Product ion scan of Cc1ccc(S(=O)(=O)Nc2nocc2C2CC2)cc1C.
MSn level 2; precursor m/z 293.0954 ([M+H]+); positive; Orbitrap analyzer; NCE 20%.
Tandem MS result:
+ [≤ 5 %]: m/z 205.0797 / 168.0479 / 153.0369 / 120.0808 / 107.0855 / 96.0681 / 79.0541
++ [5–30 %]: m/z 152.0528 / 124.0631 / 108.0443 / 105.0699
+++ [> 30 %]: m/z 293.0957 / 169.0319 / 133.0760 / 123.0804 / 95.0603
